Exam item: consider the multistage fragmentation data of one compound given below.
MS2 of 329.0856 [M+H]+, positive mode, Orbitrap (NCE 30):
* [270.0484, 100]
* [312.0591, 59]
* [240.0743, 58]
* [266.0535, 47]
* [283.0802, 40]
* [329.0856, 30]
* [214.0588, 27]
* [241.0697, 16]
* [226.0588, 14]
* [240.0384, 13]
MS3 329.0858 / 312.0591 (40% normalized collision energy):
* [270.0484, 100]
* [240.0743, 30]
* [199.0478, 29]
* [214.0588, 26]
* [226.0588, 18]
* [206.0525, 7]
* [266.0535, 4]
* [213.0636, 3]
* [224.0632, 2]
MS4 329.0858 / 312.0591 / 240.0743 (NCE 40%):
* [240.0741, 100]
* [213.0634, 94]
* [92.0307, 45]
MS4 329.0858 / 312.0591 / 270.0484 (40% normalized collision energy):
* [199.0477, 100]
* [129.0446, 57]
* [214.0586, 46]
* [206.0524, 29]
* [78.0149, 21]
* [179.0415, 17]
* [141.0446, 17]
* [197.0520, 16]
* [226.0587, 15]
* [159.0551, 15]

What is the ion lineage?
C13H12F3N4O3+, minus H3N gives C13H9F3N3O3+, minus C2O3 gives C11H9F3N3+
C13H12F3N4O3+, minus H3N gives C13H9F3N3O3+, minus C2H2O gives C11H7F3N3O2+
1. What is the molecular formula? C13H11F3N4O3
2. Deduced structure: NC(=O)CC(Nc1nc(C(F)(F)F)nc2ccccc12)C(=O)O
